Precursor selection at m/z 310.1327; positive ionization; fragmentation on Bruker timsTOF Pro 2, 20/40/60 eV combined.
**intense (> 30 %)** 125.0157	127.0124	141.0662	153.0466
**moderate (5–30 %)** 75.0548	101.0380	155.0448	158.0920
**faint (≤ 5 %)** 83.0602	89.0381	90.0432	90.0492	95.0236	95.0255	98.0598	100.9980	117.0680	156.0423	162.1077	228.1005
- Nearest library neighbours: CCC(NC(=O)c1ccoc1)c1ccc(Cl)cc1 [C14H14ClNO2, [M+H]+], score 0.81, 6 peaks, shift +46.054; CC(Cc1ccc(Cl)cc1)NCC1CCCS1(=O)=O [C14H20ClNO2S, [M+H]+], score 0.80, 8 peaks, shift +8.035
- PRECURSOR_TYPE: [M+H]+
- Mass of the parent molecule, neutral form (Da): 309.1244
- Formulas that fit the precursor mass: C14H25Cl2NO2 (-2.6 ppm), C15H20ClN3O2 (+3.3 ppm), C8H16F5N5O2 (+9.7 ppm); 35 CHNOPSFCl formulas within 10 ppm
- Molecular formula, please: C15H20ClN3O2
- Deduce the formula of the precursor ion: C15H21ClN3O2+
- Give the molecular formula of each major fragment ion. 153.0466 C9H10Cl+; 141.0662 C6H9N2O2+; 125.0157 C7H6Cl+
- Which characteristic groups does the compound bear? amide; imide; secondary amine; urea; benzene ring; aryl chloride
- Any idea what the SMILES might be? N(C(=O)NC(=O)CNC(C)(C)c1cccc(Cl)c1)C1CC1
